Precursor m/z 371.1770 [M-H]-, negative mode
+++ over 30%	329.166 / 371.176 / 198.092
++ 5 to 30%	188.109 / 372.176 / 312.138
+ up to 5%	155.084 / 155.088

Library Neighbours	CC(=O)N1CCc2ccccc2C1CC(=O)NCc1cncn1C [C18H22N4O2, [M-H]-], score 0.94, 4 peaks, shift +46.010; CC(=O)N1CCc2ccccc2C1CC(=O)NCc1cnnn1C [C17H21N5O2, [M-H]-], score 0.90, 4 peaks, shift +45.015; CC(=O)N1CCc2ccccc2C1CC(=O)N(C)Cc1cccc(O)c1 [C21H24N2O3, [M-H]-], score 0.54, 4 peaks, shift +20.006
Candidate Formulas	C24H24N2O2 (+1.3 ppm), C14H30F2N4OS2 (+3.7 ppm), C13H24N8O5 (-7.2 ppm), C21H28N2O2S (-7.7 ppm), C19H22F2N6 (-8.4 ppm); 70 CHNOPSFCl formulas within 10 ppm
Formula	C24H24N2O2
Fragments	329.166 C22H21N2O-; 312.138 C22H18NO-; 198.092 C13H12NO-; 188.109 C12H14NO-
Smiles	CC(=O)N1CCc2ccccc2C1CC(=O)NCc1ccc2ccccc2c1
Instrument	Bruker timsTOF Pro 2
Collision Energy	20 eV
Ccs	197.7
